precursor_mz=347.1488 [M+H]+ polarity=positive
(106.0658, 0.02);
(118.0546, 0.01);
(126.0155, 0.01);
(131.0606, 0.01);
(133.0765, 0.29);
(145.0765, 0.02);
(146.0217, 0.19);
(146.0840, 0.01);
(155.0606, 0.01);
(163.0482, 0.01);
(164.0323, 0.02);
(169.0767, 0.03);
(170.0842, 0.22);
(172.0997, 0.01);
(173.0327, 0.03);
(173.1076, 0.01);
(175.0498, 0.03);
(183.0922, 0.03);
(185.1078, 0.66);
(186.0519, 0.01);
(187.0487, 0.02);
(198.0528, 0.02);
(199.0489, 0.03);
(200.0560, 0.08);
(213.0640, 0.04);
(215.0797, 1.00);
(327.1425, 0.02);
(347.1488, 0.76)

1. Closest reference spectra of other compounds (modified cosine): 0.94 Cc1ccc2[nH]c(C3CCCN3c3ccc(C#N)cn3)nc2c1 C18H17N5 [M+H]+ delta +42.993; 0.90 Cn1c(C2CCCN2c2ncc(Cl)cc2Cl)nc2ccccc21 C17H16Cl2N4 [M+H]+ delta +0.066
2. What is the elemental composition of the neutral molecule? C18H17F3N4
3. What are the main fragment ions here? 215.0797 C10H10F3N2+, 185.1078 C12H13N2+, 133.0765 C8H9N2+
4. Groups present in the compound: benzene ring, pyridine, pyrrolidine, imidazole, trifluoromethyl
5. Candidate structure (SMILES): Cc1ccc2[nH]c(C3CCCN3c3ccc(C(F)(F)F)cn3)nc2c1
6. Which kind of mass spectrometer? Bruker timsTOF Pro 2
7. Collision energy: stepped 20/40/60 eV
8. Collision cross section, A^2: 181.4
